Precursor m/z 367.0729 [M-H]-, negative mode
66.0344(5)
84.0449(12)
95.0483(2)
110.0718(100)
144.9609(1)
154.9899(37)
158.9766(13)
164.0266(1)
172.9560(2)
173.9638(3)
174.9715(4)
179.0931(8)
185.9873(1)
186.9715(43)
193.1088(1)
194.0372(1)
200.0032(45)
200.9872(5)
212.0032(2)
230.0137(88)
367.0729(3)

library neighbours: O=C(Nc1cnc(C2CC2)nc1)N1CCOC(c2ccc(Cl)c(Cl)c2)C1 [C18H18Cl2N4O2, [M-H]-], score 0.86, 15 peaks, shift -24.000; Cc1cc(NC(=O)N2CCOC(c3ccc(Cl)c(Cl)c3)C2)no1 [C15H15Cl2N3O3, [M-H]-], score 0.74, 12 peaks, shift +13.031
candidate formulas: C16H18Cl2N4O2 (-1.4 ppm), C9H17ClF4N6OS (-2.0 ppm), C10H18ClF4N4O2P (+2.6 ppm), C12H18F5O5P (-2.8 ppm), C20H17FN2S2 (-4.2 ppm); 80 CHNOPSFCl formulas within 5 ppm
formula: C16H18Cl2N4O2
fragments: 230.0137 C10H10Cl2NO-; 200.0032 C9H8Cl2N-; 110.0718 C5H8N3-
rdbe: 9
smiles: Cc1cc(NC(=O)N2CCOC(c3ccc(Cl)c(Cl)c3)C2)n(C)n1
instrument: Orbitrap ID-X
collision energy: NCE 30%
